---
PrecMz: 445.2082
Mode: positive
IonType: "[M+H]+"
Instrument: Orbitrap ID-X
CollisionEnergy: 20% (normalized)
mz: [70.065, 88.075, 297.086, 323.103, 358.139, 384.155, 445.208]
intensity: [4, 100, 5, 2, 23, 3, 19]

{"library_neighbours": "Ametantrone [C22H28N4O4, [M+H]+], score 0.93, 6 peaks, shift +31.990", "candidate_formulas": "C22H28N4O6 (+0.1 ppm), C20H28ClF3N6 (-1.5 ppm), C16H34Cl2N6O4 (-2.1 ppm), C20H33N2O7P (-3.6 ppm); 74 CHNOPSFCl formulas within 5 ppm", "formula": "C22H28N4O6", "fragments": "384.155 C20H22N3O5+; 358.139 C18H20N3O5+; 297.086 C16H13N2O4+; 88.075 C4H10NO+; 70.065 C4H8N+", "class": "Benzenoids > Anthracenes > Anthraquinones", "name": "mitoxantrone", "smiles": "O=C1c2c(O)ccc(O)c2C(=O)c2c(NCCNCCO)ccc(NCCNCCO)c21"}
